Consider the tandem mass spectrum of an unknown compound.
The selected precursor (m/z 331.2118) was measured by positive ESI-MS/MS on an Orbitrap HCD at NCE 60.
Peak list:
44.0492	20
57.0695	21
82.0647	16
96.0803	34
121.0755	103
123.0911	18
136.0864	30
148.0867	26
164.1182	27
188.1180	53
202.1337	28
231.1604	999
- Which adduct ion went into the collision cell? [M+H]+
- Which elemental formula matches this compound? C18H26N4O2
- Groups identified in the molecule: aniline nitrogen; carbamate; pyrrolidine
- Resolved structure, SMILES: CC(C)(C)OC(=O)N1CC2CN(c3cc4c(nn3)CCC4)CC2C1
